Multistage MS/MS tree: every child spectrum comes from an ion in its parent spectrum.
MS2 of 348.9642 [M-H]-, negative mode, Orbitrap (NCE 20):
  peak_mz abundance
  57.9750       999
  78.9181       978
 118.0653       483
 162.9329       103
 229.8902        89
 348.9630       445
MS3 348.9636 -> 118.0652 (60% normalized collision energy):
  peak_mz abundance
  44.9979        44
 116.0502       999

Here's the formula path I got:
C14H10BrN2O2S- -(C6H2BrNO2S)-> C8H8N-
Which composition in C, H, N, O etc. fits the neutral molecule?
C14H11BrN2O2S
Translate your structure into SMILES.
O=C(NC(=S)N1CCc2ccccc21)c1ccc(Br)o1
